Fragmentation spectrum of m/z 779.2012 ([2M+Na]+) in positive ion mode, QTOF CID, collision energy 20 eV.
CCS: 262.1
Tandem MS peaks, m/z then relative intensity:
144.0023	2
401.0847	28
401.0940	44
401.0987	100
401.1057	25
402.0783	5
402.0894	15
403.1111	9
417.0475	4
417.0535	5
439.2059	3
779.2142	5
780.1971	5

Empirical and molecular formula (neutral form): C16H13F3N6O2
Ion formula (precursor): C32H26F6N12NaO4+
